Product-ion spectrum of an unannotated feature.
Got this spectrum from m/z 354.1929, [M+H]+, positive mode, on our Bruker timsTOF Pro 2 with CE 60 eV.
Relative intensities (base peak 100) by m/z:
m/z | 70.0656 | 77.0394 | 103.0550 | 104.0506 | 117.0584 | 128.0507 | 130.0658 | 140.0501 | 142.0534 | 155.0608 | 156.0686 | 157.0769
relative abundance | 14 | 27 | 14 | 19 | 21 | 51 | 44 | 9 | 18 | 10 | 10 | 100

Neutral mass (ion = [M+H]+): 354.1929 - 1.0073 = 353.1856 Da.
Taking C19H23N5O2 from the 34 candidates at 10 ppm (+1.3 ppm error, RDBE 11).
Reading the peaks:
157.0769 C10H9N2+, loss of C9H15N3O2
156.0686 C10H8N2+, loss of C9H16N3O2
155.0608 C10H7N2+, loss of C9H17N3O2
142.0534 C9H6N2+, loss of C10H18N3O2
140.0501 C10H6N+, loss of C9H18N4O2
128.0507 C9H6N+, loss of C10H18N4O2
104.0506 C7H6N+, loss of C12H18N4O2
77.0394 C6H5+, loss of C13H19N5O2; phenyl
70.0656 C4H8N+, loss of C15H16N4O2; pyrrolinium (proline/pyrrolidine immonium)
Fragment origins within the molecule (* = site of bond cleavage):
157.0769 *Cc1cnn(-c2ccccc2)c1
156.0686 *Cc1cnn(-c2ccccc2)c1
155.0608 *Cc1cnn(-c2ccccc2)c1
142.0534 *c1cnn(-c2ccccc2)c1
Spectrum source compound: O=C(NC1CC1)C1CCCN1C(=O)NCc1cnn(-c2ccccc2)c1, C19H23N5O2.
